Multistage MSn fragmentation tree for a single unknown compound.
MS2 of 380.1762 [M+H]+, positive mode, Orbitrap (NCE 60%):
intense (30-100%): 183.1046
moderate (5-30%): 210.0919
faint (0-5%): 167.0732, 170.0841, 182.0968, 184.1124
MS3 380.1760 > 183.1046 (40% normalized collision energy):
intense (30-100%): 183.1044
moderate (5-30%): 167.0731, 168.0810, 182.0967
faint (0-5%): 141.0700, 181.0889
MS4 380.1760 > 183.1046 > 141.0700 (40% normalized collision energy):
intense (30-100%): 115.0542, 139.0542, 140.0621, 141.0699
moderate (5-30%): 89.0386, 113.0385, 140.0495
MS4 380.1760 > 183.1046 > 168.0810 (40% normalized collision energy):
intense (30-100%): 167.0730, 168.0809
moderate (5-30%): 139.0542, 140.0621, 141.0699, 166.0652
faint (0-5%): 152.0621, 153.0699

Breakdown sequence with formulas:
C25H22N3O+ -(C12H9N2O)-> C13H13N+ -(C2H4N)-> C11H9+
C25H22N3O+ -(C12H9N2O)-> C13H13N+ -(CH3)-> C12H10N+
Formula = C25H21N3O
Class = Phenylpyridines
Smiles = Cc1cc(-c2ccc(CC(=O)Nc3ccc(-c4cccnc4)cc3)cc2)ccn1
Name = Wnt-C59
